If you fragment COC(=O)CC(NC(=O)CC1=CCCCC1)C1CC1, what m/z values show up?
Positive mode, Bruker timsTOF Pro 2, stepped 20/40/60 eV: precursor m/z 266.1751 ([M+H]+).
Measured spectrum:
85.066(100) [C5H9O+];
95.087(53) [C7H11+];
127.076(69) [C7H11O2+];
140.108(52) [C8H14NO+];
144.103(33) [C7H14NO2+];
192.139(28) [C12H18NO+];
234.150(26) [C14H20NO2+];
266.176(38) [C15H24NO3+]
